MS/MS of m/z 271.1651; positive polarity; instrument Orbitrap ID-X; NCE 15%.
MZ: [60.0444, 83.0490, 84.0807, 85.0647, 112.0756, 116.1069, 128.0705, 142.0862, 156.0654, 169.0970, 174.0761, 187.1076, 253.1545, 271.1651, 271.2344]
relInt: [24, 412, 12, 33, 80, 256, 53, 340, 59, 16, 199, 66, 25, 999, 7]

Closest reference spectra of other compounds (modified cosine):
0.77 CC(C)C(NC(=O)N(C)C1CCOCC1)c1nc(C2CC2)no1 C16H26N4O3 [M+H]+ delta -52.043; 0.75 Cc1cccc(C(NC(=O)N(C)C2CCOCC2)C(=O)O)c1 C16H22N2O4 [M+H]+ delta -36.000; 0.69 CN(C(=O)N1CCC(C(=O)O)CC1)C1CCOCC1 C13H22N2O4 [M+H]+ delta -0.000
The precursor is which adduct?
[M+H]+
Best-fit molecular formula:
C13H22N2O4
Detected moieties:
carboxylic acid; urea; piperidine
Structure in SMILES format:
CN(C(=O)N1CCCC(C(=O)O)C1)C1CCOCC1
